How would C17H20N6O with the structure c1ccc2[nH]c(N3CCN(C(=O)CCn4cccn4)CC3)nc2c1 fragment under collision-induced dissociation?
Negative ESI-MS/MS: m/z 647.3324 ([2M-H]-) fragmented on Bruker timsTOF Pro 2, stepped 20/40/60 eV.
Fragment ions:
158.073	31
201.115	76
255.125	592
323.163	999
